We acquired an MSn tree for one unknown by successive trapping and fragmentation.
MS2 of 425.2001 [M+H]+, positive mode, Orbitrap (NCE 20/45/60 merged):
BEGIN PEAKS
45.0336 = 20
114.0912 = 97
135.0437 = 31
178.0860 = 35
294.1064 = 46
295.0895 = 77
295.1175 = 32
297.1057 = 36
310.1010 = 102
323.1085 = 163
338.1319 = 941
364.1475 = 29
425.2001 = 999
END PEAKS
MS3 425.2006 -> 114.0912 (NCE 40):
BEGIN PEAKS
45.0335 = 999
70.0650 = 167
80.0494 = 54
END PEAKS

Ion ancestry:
C23H29N4O2S+ -(C17H17N3OS)-> C6H12NO+
FORMULA: C23H28N4O2S
SMILES: COc1ccc(-c2nc(N3CCN(CCO)CC3)c3c4c(sc3n2)CCCC4)cc1
